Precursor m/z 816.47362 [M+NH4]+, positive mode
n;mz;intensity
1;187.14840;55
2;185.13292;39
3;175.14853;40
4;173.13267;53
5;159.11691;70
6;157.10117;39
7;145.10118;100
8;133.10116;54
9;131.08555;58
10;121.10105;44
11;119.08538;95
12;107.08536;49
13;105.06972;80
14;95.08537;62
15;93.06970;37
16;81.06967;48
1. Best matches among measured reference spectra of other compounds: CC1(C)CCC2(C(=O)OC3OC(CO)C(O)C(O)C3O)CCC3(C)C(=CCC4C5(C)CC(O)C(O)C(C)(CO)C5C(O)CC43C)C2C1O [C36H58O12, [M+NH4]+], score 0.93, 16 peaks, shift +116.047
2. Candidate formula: C41H66O15
3. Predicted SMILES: CC1(CO)CCC2(C(=O)OC3OC(CO)C(O)C(O)C3O)CCC3(C)C(=CCC4C5(C)CC(O)C(OC6OCC(O)C(O)C6O)C(C)(CO)C5CCC43C)C2C1
4. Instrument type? Orbitrap ID-X
5. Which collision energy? NCE 60
